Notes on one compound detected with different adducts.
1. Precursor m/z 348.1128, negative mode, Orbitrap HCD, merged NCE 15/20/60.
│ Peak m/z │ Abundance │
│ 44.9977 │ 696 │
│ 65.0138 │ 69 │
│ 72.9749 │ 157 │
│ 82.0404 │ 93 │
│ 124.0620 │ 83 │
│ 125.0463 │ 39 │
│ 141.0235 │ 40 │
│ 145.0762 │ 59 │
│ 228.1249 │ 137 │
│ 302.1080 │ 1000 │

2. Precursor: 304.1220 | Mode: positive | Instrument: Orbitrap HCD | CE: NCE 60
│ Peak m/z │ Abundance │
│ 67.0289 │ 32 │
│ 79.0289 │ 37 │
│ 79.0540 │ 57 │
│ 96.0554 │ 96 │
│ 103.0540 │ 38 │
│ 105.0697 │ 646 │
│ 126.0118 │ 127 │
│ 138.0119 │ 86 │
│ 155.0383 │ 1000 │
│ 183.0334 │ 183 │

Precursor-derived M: 303.1146 from 348.1128 as [M+HCOO]-, 303.1147 from 304.1220 as [M+H]+.
FORMULA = C14H17N5OS
FRAGMENTS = from the [M+HCOO]- precursor, 302.1080 C14H16N5OS-; 141.0235 C4H5N4S-; 72.9749 C2HOS-
SMILES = CC(NC(=O)CSc1nc(N)cc(N)n1)c1ccccc1
